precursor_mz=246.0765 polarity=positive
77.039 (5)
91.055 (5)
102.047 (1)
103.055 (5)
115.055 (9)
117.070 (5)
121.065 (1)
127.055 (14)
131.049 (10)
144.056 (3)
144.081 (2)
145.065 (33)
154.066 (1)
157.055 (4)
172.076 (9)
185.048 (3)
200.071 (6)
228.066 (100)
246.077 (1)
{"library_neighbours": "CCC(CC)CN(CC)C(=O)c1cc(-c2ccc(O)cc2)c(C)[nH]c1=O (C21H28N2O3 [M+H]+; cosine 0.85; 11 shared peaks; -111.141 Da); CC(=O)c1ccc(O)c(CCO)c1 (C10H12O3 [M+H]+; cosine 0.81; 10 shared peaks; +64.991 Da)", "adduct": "[M+H]+", "formula": "C13H11NO4", "fragments": "228.066 C13H10NO3+, 200.071 C12H10NO2+, 172.076 C11H10NO+, 77.039 C6H5+", "neutral_losses": "H2O (water) to 228.066; CH2O2 (formic acid (or H2O + CO)) to 200.071", "groups": "carboxylic acid; phenol; benzene ring; pyridine", "smiles": "Cc1[nH]c(=O)c(C(=O)O)cc1-c1ccc(O)cc1", "instrument": "Bruker timsTOF Pro 2", "collision_energy": "20/40/60 eV combined", "ccs": "154.6"}
